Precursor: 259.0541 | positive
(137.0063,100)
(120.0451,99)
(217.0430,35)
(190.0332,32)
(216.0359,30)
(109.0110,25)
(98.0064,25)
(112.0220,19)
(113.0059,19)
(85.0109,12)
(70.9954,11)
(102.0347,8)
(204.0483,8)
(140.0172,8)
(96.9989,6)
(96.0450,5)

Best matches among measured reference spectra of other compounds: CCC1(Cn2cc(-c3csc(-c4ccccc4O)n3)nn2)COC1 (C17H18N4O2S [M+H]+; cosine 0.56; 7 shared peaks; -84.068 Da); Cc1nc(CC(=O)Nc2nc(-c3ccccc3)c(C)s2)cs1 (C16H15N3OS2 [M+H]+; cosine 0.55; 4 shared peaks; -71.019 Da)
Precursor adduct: [M+H]+
Possible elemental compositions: C9H13ClF2O4 (-0.9 ppm), C13H10N2O2S (+2.0 ppm), C10H8F6O (-4.3 ppm), C5H9ClF2N6O2 (+9.6 ppm); 35 CHNOPSFCl formulas within 10 ppm
Anyone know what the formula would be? C13H10N2O2S
Annotated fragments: 217.0430 C11H9N2OS+; 216.0359 C11H8N2OS+
From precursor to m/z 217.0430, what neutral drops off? C2H2O
Which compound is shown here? 2-[4-(5-methyl-1,2-oxazol-4-yl)-1,3-thiazol-2-yl]phenol
2D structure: Cc1oncc1-c1csc(-c2ccccc2O)n1
Instrument: Bruker timsTOF Pro 2
CE: 40 eV
CCS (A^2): 155.2
